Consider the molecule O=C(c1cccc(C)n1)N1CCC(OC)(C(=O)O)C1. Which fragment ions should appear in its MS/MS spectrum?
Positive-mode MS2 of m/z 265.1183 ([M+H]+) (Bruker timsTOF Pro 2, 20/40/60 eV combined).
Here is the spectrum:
92.0501 [85%] C6H6N+, 100.0760 [8%] C5H10NO+, 120.0451 [15%] C7H6NO+, 138.0557 [3%] C7H8NO2+, 201.1032 [3%] C12H13N2O+, 205.0981 [4%] C11H13N2O2+, 219.1138 [27%] C12H15N2O2+, 265.1194 [100%] C13H17N2O4+
CCS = 158.5
